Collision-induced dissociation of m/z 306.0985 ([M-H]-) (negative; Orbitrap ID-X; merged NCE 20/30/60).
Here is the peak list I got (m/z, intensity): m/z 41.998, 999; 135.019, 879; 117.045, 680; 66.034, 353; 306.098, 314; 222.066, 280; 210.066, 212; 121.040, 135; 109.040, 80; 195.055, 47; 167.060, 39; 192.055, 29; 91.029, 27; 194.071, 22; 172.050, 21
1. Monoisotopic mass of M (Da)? 307.1069
2. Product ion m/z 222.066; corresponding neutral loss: C3H4N2O
3. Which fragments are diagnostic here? 41.998 = cyanate
4. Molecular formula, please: C16H13N5O2
5. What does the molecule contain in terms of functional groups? amide; nitrile; benzene ring
6. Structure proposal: Cc1nc(Cn2cccc2C(=O)Nc2cccc(C#N)c2)no1
